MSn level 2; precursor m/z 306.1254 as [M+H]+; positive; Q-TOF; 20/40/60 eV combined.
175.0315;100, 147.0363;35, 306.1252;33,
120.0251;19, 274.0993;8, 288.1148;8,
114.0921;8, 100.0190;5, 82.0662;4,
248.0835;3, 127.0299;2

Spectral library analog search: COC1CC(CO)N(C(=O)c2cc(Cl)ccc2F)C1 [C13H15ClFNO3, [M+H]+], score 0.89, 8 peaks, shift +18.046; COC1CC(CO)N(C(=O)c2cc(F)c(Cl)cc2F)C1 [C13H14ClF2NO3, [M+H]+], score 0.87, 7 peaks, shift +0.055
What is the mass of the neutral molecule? 305.1176
Give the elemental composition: C15H16FN3O3
Looking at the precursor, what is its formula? C15H17FN3O3+
Identify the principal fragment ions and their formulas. 288.1148 C15H15FN3O2+; 274.0993 C14H13FN3O2+; 175.0315 C9H4FN2O+; 147.0363 C8H4FN2+; 114.0921 C6H12NO+; 82.0662 C5H8N+
Structure, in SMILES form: COC1CC(CO)N(C(=O)c2cc3nccnc3cc2F)C1
